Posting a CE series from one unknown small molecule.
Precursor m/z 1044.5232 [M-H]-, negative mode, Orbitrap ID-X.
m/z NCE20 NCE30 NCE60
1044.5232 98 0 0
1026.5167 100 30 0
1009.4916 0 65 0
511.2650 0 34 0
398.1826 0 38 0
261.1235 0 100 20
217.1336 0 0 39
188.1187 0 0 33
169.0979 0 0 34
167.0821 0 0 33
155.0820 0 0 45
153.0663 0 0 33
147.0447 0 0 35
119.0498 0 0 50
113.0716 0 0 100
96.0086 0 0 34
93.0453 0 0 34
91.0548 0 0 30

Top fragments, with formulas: 1026.5167 C50H68N13O11-; 1009.4916 C50H65N12O11-; 261.1235 C14H17N2O3-; 217.1336 C13H17N2O-; 147.0447 C9H7O2-; 119.0498 C8H7O-; 96.0086 C4H2NO2-; 91.0548 C7H7-
Suggest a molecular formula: C50H71N13O12
Chemical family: Organic acids and derivatives > Carboxylic acids and derivatives > Amino acids, peptides, and analogues
Translate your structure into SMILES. CCC(C)C(NC(=O)C(Cc1ccc(O)cc1)NC(=O)C(NC(=O)C(CCCN=C(N)N)NC(=O)C(N)CC(=O)O)C(C)C)C(=O)NC(Cc1cnc[nH]1)C(=O)N1CCCC1C(=O)NC(Cc1ccccc1)C(=O)O
Structure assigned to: Angiotensin ii
